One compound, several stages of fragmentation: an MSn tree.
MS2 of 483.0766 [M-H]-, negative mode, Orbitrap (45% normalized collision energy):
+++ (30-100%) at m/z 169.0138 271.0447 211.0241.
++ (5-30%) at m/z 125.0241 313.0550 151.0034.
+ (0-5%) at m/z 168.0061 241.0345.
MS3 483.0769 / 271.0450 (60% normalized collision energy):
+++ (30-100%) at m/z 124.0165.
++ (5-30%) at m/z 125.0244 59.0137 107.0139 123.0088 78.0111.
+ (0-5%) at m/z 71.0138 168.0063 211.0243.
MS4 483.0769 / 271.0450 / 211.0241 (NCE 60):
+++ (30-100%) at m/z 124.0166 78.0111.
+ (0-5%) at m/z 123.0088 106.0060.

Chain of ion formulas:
C20H19O14-, minus C9H8O6 gives C11H11O8-, minus C2H4O2 gives C9H7O6-
formula: C20H20O14
smiles: O=C(OCC1OC(OC(=O)c2cc(O)c(O)c(O)c2)C(O)C(O)C1O)c1cc(O)c(O)c(O)c1
